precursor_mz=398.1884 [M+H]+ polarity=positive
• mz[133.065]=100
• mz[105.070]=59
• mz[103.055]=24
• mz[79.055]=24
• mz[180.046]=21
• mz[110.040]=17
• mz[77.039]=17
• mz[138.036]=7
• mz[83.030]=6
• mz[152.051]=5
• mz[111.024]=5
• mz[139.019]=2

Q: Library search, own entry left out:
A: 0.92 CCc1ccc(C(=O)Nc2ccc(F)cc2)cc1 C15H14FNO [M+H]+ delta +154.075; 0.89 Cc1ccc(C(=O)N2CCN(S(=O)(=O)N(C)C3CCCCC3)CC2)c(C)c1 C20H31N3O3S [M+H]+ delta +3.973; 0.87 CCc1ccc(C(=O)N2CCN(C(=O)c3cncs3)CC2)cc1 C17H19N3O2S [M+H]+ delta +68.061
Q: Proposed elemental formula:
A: C22H24FN3O3
Q: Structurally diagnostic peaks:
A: 77.039 = phenyl
Q: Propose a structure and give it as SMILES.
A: CCc1ccc(C(=O)N2CCN(C(=O)c3cc(NC(C)=O)ccc3F)CC2)cc1
Q: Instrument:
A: Bruker timsTOF Pro 2
Q: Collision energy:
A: 60 eV
Q: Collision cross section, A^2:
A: 187.8
